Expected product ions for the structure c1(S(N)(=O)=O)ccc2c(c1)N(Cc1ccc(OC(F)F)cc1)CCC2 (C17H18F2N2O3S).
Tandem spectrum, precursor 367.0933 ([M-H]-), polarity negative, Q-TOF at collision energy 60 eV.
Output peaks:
# Peak m/z, Int. (%)
79.982, 4
130.053, 4
143.061, 11
145.077, 13
182.028, 7
195.029, 9
209.039, 100
211.054, 4
Ion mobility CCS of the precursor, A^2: 180.6
